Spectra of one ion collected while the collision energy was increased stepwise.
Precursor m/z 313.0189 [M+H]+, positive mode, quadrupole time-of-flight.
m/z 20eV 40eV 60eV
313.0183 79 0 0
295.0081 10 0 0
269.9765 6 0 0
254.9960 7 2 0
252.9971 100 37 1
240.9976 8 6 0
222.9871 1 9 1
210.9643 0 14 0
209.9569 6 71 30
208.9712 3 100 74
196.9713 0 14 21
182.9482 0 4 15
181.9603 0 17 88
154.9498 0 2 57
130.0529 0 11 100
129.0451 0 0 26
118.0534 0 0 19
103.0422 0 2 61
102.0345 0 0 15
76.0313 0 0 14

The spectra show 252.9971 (C10H10BrN2O+) as the strongest signal at low energy, with 130.0529 (C8H6N2+) taking its place at high energy.
Label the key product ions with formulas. 252.9971 C10H10BrN2O+; 210.9643 C8H6BrNO+; 209.9569 C8H5BrNO+; 208.9712 C8H6BrN2+; 196.9713 C7H6BrN2+; 181.9603 C7H5BrN+; 154.9498 C6H4Br+; 130.0529 C8H6N2+. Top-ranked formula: C12H13BrN2O3. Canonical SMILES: COCC(=O)Nc1cc(Br)ccc1C1=NCCO1.
